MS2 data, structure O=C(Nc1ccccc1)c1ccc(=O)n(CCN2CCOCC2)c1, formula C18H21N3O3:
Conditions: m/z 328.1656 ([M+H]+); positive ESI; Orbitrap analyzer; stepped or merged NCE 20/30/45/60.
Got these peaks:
70.0650,0.05 C4H8N+ / 84.0807,0.02 C5H10N+ / 99.0801,0.07 C6H11O+ / 114.0911,0.27 C6H12NO+ / 120.0443,0.04 C7H6NO+ / 120.0806,0.02 / 122.0235,0.04 C6H4NO2+ / 122.0600,0.04 C7H8NO+ / 138.0549,0.06 C7H8NO2+ / 170.0600,0.06 / 197.0710,0.02 C12H9N2O+ / 198.0550,0.07 C12H8NO2+ / 241.0972,1.00 C14H13N2O2+ / 328.1658,0.46 C18H22N3O3+
